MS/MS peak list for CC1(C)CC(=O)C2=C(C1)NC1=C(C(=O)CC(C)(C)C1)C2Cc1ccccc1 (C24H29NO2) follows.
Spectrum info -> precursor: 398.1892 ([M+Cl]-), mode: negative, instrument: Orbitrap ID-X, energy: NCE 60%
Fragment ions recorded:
mz:44.9977 int:25
mz:91.0545 int:702 = C7H7-
mz:176.1067 int:75 = C11H14NO-
mz:188.1068 int:56 = C12H14NO-
mz:228.1380 int:48 = C15H18NO-
mz:252.1382 int:237 = C17H18NO-
mz:254.1175 int:117 = C16H16NO2-
mz:270.1488 int:999 = C17H20NO2-
